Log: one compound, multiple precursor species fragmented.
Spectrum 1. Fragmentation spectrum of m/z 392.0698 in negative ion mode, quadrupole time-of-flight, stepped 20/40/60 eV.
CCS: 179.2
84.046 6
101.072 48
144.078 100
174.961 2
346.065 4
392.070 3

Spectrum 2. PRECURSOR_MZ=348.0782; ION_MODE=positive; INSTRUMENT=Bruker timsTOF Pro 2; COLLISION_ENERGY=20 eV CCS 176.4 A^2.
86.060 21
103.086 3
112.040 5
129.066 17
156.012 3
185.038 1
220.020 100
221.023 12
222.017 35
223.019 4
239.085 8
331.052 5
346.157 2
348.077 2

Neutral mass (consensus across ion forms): 347.0716 from 392.0698 as [M+HCOO]-; 347.0709 from 348.0782 as [M+H]+
- So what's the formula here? C13H18ClN3O4S
- Which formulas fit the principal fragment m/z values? from the [M+HCOO]- precursor, 346.065 C13H17ClN3O4S-; 144.078 C5H10N3O2-; 101.072 C4H9N2O-; 84.046 C4H6NO-
- Identified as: 4-({[2-(4-chlorobenzenesulfonyl)ethyl]carbamoyl}amino)butanamide
- Can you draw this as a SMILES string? NC(=O)CCCNC(=O)NCCS(=O)(=O)c1ccc(Cl)cc1
